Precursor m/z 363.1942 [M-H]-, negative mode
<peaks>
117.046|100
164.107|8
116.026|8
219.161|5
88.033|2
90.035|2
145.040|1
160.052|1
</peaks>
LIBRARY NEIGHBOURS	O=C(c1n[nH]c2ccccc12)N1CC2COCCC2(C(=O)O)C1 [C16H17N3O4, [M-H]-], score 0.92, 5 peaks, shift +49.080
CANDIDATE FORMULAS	C12H26ClFN10 (+0.1 ppm), C20H24N6O (+0.9 ppm), C13H29N6O4P (+7.4 ppm), C18H34Cl2N2O (-9.2 ppm); 46 CHNOPSFCl formulas within 10 ppm
FORMULA	C20H24N6O
FRAGMENTS	219.161 C12H19N4-, 117.046 C7H5N2-
SMILES	O=C(c1n[nH]c2ccccc12)N1CCCC(c2nnc3n2CCCCC3)C1
INSTRUMENT	Bruker timsTOF Pro 2
COLLISION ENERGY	60 eV
CCS	189.5
